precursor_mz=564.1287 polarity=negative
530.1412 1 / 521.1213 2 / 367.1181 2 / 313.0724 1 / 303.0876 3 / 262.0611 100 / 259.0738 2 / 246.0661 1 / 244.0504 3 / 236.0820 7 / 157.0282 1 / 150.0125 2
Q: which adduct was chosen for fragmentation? [M-H]-. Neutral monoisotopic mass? 565.1355. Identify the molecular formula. C29H23N7O2S2. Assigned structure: c1ccccc1C(=O)c1ccc2nc(NC(=O)c3csc(C4CCN(c5ncnc6ccsc56)CC4)n3)[nH]c2c1. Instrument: Orbitrap ID-X. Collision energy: 60% (normalized).
